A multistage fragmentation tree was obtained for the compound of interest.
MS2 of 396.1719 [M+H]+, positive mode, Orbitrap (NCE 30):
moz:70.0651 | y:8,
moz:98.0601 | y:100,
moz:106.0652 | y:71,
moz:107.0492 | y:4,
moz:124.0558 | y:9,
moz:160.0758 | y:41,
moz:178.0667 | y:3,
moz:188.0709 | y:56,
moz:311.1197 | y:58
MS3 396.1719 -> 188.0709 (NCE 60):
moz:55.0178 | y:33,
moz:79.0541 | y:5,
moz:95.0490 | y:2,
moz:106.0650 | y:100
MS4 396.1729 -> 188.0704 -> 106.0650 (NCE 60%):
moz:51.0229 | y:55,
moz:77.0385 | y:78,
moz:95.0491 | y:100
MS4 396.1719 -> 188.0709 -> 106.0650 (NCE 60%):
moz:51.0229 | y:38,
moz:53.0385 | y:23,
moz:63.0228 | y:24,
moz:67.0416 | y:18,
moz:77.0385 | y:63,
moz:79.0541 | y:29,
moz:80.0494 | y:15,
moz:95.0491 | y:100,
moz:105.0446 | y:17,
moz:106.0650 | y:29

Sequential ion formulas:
C22H23FN3O3+ -(C11H13FN2O)-> C11H10NO2+ -(C4H2O2)-> C7H8N+
C22H23FN3O3+ -(C11H13FN2O)-> C11H10NO2+ -(C4H2O2)-> C7H8N+
Question: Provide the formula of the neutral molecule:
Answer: C22H22FN3O3
Question: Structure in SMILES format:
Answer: O=C(Nc1ccc(CN2CCCC2=O)cc1)C1CC(=O)N(c2ccccc2F)C1
